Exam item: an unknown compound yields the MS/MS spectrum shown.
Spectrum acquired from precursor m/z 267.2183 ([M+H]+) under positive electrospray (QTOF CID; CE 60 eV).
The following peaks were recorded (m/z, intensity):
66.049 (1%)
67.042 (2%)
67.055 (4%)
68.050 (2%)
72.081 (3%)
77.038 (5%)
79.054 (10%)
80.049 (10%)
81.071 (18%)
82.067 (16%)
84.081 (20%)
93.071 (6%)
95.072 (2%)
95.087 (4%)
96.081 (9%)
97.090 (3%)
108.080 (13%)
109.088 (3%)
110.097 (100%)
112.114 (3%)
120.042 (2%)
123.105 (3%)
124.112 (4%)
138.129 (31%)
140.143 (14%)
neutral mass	266.2107
fragments	138.129 C9H16N+, 110.097 C7H12N+, 84.081 C5H10N+, 82.067 C5H8N+, 81.071 C6H9+
diagnostic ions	84.081 = tetrahydropyridinium (piperidine type)
formula	C14H26N4O
groups	tertiary amine; piperidine
name	dimethyl(2-{1-[1-(5-methyl-1,3,4-oxadiazol-2-yl)ethyl]piperidin-4-yl}ethyl)amine
smiles	Cc1nnc(C(C)N2CCC(CCN(C)C)CC2)o1
